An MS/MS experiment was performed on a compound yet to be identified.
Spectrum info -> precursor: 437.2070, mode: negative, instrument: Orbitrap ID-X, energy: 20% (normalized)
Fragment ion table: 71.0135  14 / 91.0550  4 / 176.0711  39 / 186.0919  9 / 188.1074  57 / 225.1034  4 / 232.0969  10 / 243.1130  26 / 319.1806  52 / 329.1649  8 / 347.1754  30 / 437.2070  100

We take [M-H]-, so the intact neutral weighs 437.2070 + 1.0073 = 438.2143 Da.
Mass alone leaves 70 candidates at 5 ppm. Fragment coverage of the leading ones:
C19H31N6O4P -0.4 ppm, 100%
C20H31ClN6O3 -0.8 ppm, 100%
C25H30N2O5 -2.7 ppm, 100%
Rather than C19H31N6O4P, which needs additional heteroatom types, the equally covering C25H30N2O5 is selected (-2.7 ppm, RDBE 12).
Explaining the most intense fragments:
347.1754 C22H23N2O2-, loss of C3H6O3
329.1649 C22H21N2O-, loss of C3H8O4
319.1806 C21H23N2O-, loss of C4H6O4
243.1130 C14H15N2O2-, loss of C11H14O3
232.0969 C13H14NO3-, loss of C12H15NO2
188.1074 C12H14NO-, loss of C13H15NO4
186.0919 C12H12NO-, loss of C13H17NO4
176.0711 C10H10NO2-, loss of C15H19NO3
71.0135 C3H3O2-, loss of C22H26N2O3
Bond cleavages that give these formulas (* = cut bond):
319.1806 *C(CCc1ccccc1)NC(C)C(=O)N1Cc2ccccc2CC1*
232.0969 *C(C)C(=O)N1Cc2ccccc2CC1C(=O)O
186.0919 *C(C)C(=O)N1Cc2ccccc2CC1*
176.0711 *N1Cc2ccccc2CC1C(=O)O
How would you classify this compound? Organic acids and derivatives > Carboxylic acids and derivatives > Amino acids, peptides, and analogues
Top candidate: quinapril, C25H30N2O5, SMILES CCOC(=O)C(CCc1ccccc1)NC(C)C(=O)N1Cc2ccccc2CC1C(=O)O
